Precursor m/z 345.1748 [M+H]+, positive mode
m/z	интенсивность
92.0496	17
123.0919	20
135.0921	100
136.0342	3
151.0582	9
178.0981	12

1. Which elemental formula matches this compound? C18H24N4OS
2. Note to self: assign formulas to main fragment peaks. 135.0921 C8H11N2+, 123.0919 C7H11N2+, 92.0496 C6H6N+
3. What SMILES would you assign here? C(CSC)(NC(=O)NCc1cccnc1N(C)C)c1ccccc1
4. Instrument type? Bruker timsTOF Pro 2
5. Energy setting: 40 eV
6. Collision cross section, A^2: 183.4
